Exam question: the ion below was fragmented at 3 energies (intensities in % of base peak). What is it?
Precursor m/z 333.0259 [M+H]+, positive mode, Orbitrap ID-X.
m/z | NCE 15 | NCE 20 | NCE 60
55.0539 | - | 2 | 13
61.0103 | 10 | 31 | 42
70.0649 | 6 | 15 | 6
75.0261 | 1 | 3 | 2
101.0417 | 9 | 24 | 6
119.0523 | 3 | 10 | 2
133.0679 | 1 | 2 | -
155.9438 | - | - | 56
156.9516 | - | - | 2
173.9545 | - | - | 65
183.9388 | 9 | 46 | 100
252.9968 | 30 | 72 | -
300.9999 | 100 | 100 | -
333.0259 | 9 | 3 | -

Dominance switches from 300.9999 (C11H14BrN2OS+) to 183.9388 (C6H3BrNO+) across the collision energy range.
fragments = 300.9999 C11H14BrN2OS+, 252.9968 C10H10BrN2O+, 183.9388 C6H3BrNO+, 155.9438 C5H3BrN+, 101.0417 C5H9S+, 70.0649 C4H8N+, 61.0103 C2H5S+, 55.0539 C4H7+
formula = C12H17BrN2O2S
smiles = COC(CCSC)CNC(=O)c1cncc(Br)c1
